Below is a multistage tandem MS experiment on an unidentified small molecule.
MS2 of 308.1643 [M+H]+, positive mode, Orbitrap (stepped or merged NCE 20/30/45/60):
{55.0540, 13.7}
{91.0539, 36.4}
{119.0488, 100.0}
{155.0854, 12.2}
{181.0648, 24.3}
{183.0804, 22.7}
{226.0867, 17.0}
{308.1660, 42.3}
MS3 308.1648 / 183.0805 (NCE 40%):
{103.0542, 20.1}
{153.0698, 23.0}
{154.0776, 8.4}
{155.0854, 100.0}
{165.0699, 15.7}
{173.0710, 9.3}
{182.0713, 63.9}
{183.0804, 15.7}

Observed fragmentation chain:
C20H22NO2+, minus C7H11NO gives C13H11O+
formula: C20H21NO2
smiles: O=C(Cc1coc2ccc3ccccc3c12)NC1CCCCC1
